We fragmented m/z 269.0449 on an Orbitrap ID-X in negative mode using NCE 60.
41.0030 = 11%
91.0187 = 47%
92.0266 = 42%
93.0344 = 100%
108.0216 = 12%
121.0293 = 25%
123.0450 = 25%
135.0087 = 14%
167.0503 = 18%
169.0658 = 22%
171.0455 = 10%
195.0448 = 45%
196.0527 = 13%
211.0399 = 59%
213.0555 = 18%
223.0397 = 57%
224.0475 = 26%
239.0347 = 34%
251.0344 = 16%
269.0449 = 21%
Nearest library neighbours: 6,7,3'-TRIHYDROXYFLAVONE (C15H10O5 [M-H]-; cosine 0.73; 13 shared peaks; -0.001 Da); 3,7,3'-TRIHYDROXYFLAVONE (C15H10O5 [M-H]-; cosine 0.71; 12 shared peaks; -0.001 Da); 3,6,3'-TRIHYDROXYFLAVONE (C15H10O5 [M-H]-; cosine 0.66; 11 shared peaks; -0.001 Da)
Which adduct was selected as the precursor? [M-H]-
Candidate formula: C15H10O5
Which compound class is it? Flavonoids / Flavones
Identify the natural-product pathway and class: Shikimates and Phenylpropanoids > Flavonoids > Flavonols
Which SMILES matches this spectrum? O=c1c(O)c(-c2ccc(O)cc2)oc2cc(O)ccc12
What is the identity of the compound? 3,7,4'-Trihydroxyflavone
